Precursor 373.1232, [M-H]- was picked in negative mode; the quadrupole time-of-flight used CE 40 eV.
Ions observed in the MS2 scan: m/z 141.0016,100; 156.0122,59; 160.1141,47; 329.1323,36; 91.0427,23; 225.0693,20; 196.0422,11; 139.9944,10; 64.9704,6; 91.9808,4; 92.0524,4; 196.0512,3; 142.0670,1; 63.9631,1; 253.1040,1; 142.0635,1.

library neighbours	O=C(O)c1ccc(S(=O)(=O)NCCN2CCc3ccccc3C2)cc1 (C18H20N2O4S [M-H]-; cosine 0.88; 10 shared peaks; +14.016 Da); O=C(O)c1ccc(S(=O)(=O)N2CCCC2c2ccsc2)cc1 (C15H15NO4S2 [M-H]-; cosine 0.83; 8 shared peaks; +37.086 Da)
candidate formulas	C10H24FN6O4PS (+0.9 ppm), C19H22N2O4S (+1.2 ppm), C13H24F2N2O6S (-4.9 ppm), C18H25Cl2FN2O (-6.2 ppm), C18H25F2O2PS (+6.4 ppm); 115 CHNOPSFCl formulas within 10 ppm
formula	C19H22N2O4S
name	4-{[2-(1,2,3,4-tetrahydroisoquinolin-2-yl)propyl]sulfamoyl}benzoic acid
smiles	c1cccc2c1CN(C(C)CNS(=O)(=O)c1ccc(C(=O)O)cc1)CC2
